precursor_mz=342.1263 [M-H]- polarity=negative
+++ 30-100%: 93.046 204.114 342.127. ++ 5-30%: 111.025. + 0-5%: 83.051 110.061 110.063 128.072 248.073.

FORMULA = C18H18FN3O3
FRAGMENTS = 248.073 C13H11FNO3-, 204.114 C11H14N3O-, 111.025 C6H4FO-
SMILES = O=C(Nc1ccccn1)C1CCCN(C(=O)c2ccc(O)c(F)c2)C1
INSTRUMENT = Bruker timsTOF Pro 2
COLLISION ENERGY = stepped 20/40/60 eV
CCS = 186.3
